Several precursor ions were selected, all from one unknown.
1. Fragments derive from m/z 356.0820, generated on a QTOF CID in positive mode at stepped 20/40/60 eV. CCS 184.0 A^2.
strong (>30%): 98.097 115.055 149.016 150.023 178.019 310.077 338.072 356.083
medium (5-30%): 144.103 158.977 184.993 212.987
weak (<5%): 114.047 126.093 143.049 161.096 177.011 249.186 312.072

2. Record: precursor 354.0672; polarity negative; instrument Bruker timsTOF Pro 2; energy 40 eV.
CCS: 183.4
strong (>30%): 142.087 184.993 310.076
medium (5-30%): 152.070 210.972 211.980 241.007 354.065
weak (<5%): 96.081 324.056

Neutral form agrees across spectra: 355.0747 from 356.0820 as [M+H]+; 355.0745 from 354.0672 as [M-H]-.
Elemental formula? C17H19Cl2NO3. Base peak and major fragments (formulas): from the [M+H]+ precursor, 338.072 C17H18Cl2NO2+; 310.077 C16H18Cl2NO+; 150.023 C9H7Cl+; 115.055 C9H7+; 98.097 C6H12N+. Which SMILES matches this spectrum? CC1(C(=O)O)CCCN(C(=O)C2CC2c2cc(Cl)cc(Cl)c2)C1. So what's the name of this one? 1-[2-(3,5-dichlorophenyl)cyclopropanecarbonyl]-3-methylpiperidine-3-carboxylic acid.
